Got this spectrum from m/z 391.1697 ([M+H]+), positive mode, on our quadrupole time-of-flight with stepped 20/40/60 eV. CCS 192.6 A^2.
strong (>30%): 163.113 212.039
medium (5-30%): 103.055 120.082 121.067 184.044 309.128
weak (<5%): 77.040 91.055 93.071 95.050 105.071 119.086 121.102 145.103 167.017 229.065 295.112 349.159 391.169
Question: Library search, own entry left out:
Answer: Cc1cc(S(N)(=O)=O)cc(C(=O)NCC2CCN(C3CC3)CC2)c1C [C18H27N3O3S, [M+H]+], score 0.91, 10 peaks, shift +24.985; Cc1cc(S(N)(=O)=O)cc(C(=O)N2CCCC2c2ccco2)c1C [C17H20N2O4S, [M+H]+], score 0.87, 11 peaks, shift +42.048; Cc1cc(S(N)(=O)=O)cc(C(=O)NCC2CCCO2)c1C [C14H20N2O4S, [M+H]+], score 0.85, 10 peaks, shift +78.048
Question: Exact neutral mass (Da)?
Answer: 390.1613
Question: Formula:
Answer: C20H26N2O4S
Question: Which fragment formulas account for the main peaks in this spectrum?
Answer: 212.039 C9H10NO3S+, 163.113 C11H15O+, 120.082 C8H10N+
Question: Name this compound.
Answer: 3,4-dimethyl-5-[2-(5-methylfuran-2-yl)azepane-1-carbonyl]benzene-1-sulfonamide
Question: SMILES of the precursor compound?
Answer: C1CCCC(c2ccc(C)o2)N(C(=O)c2cc(S(N)(=O)=O)cc(C)c2C)C1
